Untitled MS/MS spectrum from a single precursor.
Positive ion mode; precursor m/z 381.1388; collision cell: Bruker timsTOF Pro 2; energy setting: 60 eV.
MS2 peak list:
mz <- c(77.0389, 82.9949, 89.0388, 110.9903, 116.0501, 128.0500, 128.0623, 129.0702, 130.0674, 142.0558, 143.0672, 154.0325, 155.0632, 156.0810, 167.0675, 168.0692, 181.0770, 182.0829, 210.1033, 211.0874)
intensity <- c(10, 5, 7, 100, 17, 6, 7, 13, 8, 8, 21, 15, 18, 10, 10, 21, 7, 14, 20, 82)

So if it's [M+H]+, the molecule itself is 381.1388 - 1.0073 = 380.1315 Da.
Accurate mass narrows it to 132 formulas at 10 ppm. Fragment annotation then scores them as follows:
C17H21FN4O3S -0.8 ppm, 100%
C11H22FN8O2PS +1.9 ppm, 100%
C20H20N4O2S +2.2 ppm, 100%
C10H21FN10OS2 -2.6 ppm, 100%
Candidate C20H20N4O2S preferred (+2.2 ppm, RDBE 13); candidates such as C17H21FN4O3S achieve the same coverage only with more heteroatom kinds.
Observed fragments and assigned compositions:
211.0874 C13H11N2O+, loss of C7H10N2OS
210.1033 C13H12N3+, loss of C7H9NO2S
168.0692 C11H8N2+, loss of C9H13N2O2S
155.0632 C7H11N2S+, loss of C13H10N2O2
154.0325 C7H8NOS+, loss of C13H13N3O
110.9903 C5H3OS+, loss of C15H18N4O
77.0389 C6H5+, loss of C14H16N4O2S; phenyl
The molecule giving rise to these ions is O=C(NCCNC(=O)c1cc(C2CC2)nn1-c1ccccc1)c1cccs1 (C20H20N4O2S).
